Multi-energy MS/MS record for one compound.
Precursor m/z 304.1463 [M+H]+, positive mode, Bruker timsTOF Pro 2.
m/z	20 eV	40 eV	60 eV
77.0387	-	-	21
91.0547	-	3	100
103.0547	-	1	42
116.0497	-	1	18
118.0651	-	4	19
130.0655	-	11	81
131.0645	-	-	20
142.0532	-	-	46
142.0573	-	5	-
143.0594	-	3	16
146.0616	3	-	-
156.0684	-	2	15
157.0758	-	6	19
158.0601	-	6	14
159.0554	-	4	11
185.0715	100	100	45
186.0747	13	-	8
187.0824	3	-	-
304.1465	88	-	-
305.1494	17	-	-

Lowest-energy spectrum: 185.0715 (C11H9N2O+) on top. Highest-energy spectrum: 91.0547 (C7H7+) on top.
- Formula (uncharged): C16H18FN3O2
- What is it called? 2-(fluoromethyl)-4-[1-(2-methylphenyl)-1H-pyrazole-4-carbonyl]morpholine
- Give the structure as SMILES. Cc1ccccc1-n1cc(C(=O)N2CCOC(CF)C2)cn1
